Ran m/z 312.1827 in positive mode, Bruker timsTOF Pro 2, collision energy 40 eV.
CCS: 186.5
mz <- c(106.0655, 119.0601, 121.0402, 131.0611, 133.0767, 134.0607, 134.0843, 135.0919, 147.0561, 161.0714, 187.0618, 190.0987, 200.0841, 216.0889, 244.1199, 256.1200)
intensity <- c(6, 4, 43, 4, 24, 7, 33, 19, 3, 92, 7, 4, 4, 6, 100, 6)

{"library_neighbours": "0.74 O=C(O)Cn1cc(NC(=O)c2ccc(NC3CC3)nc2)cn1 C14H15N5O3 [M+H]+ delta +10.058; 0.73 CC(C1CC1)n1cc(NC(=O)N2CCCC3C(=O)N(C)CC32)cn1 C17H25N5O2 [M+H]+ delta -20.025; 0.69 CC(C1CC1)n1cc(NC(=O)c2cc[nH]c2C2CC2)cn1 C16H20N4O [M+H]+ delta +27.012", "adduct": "[M+H]+", "neutral_mass": "311.1746", "candidate_formulas": "C14H22FN5O2 (-1.1 ppm), C17H21N5O (+2.6 ppm), C13H26FNO6 (+3.2 ppm), C9H25N7O3S (+4.7 ppm), C12H27FN3O3P (-6.4 ppm); 20 CHNOPSFCl formulas within 10 ppm", "formula": "C17H21N5O", "fragments": "244.1199 C12H14N5O+; 161.0714 C9H9N2O+; 121.0402 C6H5N2O+", "groups": "amide, pyridine, pyrazole", "smiles": "CC(C1CC1)n1cc(NC(=O)c2ccc(NC3CC3)nc2)cn1"}
